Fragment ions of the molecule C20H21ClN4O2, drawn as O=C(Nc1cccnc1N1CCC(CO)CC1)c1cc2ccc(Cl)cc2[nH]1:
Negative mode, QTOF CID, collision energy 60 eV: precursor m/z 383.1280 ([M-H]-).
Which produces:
# mass/charge	rel. int. [%]	assignment
114.035	14	C8H4N-
149.004	20	C8H4ClN-
150.012	100	C8H5ClN-
CCS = 193.9
